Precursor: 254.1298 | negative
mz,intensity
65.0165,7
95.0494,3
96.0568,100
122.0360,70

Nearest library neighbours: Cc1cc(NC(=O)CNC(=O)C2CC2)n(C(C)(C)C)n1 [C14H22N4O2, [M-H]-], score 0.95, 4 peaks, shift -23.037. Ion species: [M-H]-. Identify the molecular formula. C15H17N3O. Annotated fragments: 122.0360 C5H4N3O-; 96.0568 C4H6N3-; 65.0165 C3HN2-. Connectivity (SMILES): Cc1cc(NC(=O)CC2CC2c2ccccc2)[nH]n1. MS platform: Bruker timsTOF Pro 2. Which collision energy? 60 eV. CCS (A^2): 166.3.
